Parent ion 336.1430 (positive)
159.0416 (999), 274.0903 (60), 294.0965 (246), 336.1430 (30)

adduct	[M+H]+
formula	C16H16F3N5
precursor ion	C16H17F3N5+
neutral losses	C3H6 (propene) to 294.0965
smiles	CC(C)n1cnc2c(NCc3cccc(C(F)(F)F)c3)ncnc21
name	Longdaysin
instrument	Orbitrap ID-X
collision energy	NCE 45%
